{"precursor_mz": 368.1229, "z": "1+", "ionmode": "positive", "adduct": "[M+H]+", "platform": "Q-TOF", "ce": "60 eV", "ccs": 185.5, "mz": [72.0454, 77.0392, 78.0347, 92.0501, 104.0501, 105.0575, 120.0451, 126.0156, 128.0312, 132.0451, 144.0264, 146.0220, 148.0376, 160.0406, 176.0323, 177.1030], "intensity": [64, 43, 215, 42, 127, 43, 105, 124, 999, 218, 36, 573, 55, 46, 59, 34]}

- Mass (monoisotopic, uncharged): 367.1144
- Parent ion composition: C17H17F3N3O3+
- What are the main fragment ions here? 176.0323 C7H5F3NO+; 148.0376 C6H5F3N+; 146.0220 C6H3F3N+; 128.0312 C6H4F2N+; 72.0454 C3H6NO+
- Suggest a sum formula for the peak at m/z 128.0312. C6H4F2N+
- The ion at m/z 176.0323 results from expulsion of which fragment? C10H12N2O2
- State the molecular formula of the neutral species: C17H16F3N3O3
- How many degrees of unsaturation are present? 10
- Functional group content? amide, benzene ring, pyridine, trifluoromethyl
- Suggested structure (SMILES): CN(C)C(=O)c1ccc(NC(=O)COc2cccc(C(F)(F)F)n2)cc1
- Exam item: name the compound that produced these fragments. N,N-dimethyl-4-(2-{[6-(trifluoromethyl)pyridin-2-yl]oxy}acetamido)benzamide
